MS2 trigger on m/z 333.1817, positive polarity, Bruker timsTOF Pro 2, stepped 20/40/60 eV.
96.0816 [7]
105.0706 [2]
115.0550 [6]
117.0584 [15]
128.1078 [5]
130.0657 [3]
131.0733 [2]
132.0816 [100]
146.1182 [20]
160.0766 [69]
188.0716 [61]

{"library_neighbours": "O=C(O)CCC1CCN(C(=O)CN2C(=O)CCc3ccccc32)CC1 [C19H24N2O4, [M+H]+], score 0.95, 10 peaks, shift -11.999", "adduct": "[M+H]+", "candidate_formulas": "C18H24N2O4 (+2.5 ppm), C16H21FN6O (-5.0 ppm), C15H28N2O4S (-7.7 ppm); 36 CHNOPSFCl formulas within 10 ppm", "formula": "C18H24N2O4", "smiles": "COCC1(O)CCN(C(=O)CN2C(=O)CCc3ccccc32)CC1"}
